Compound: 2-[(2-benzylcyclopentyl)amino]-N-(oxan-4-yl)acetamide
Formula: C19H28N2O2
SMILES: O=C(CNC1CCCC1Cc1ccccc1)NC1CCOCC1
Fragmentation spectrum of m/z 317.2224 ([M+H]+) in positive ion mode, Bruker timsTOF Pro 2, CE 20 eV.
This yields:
91.0543(0.06), 102.0915(0.09), 159.1137(0.78), 188.1440(0.15), 317.2231(1.00)
Ion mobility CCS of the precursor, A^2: 182.7
